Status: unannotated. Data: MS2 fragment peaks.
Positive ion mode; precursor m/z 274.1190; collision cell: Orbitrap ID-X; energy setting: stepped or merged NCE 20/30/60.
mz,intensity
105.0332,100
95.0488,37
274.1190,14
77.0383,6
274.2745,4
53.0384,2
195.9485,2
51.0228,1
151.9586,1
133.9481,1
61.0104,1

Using [M+H]+, the arithmetic 274.1190 - 1.0073 gives 273.1117 Da for M.
Entry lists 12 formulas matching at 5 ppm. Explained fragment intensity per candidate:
C6H17ClFN7O2 +0.3 ppm, 66%
C14H15N3O3 +1.4 ppm, 97%
C11H16FN3O4 -2.8 ppm, 97%
C9H16ClN7O +4.5 ppm, 97%
C12H20NO4P -4.7 ppm, 97%
Coverage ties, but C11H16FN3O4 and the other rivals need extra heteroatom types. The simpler C14H15N3O3 is right (+1.4 ppm; RDBE 9).
Subformula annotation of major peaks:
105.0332 C7H5O+, loss of C7H11N3O2; benzoyl
95.0488 C6H7O+, loss of C8H9N3O2
77.0383 C6H5+, loss of C8H11N3O3; phenyl
Assign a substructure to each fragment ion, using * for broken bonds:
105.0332 *C(=O)c1ccccc1
77.0383 *c1ccccc1
The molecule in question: 5-(1-benzoylpiperidin-4-yl)-1,3,4-oxadiazol-2-ol (C14H15N3O3), SMILES O=C(c1ccccc1)N1CCC(c2n[nH]c(=O)o2)CC1.
